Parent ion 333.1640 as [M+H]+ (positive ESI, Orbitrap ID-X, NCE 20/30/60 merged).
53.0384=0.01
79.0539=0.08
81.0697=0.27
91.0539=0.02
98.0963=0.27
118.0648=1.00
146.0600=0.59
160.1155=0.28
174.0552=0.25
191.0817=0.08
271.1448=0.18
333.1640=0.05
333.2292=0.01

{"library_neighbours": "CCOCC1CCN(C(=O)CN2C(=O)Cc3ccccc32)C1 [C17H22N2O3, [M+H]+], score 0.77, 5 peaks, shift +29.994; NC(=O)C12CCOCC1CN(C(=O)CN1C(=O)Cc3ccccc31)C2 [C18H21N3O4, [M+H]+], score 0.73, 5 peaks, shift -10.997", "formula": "C18H24N2O2S", "fragments": "160.1155 C8H18NS+, 146.0600 C9H8NO+, 118.0648 C8H8N+, 98.0963 C6H12N+, 81.0697 C6H9+", "diagnostic_ions": "91.0539 = benzyl/tropylium", "smiles": "CCSC1CCCCN(C(=O)CN2C(=O)Cc3ccccc32)C1"}
